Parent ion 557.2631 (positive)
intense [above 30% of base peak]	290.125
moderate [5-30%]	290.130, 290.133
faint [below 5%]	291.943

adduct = [2M+Na]+
formula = C16H17N3O
rdbe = 10
instrument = Bruker timsTOF Pro 2
collision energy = stepped 20/40/60 eV
ccs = 237.1
